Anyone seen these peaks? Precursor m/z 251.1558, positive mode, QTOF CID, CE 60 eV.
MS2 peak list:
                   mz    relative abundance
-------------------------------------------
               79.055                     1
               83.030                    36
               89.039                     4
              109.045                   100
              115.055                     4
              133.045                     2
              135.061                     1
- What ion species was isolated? [M+H]+
- What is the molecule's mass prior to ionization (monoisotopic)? 250.1481
- Parent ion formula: C14H20FN2O+
- Interpreted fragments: 115.055 C9H7+; 109.045 C7H6F+; 89.039 C7H5+
- State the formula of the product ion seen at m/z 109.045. C7H6F+
- Which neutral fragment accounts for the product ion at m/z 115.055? C5H13FN2O
- Signature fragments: 109.045 = fluorobenzyl
- Which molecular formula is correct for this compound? C14H19FN2O
- Rings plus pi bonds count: 6
- Functional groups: urea, benzene ring, aryl fluoride
- Write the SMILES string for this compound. CNC(=O)NCC1(c2ccc(F)cc2)CCCC1
